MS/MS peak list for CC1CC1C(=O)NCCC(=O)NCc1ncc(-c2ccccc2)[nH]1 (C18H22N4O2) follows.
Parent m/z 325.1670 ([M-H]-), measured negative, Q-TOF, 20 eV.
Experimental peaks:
Peak m/z;intensity
98.0607;12.9
143.0612;5.0
169.0978;100.0
172.0879;11.0
226.0983;67.3
325.1671;68.2
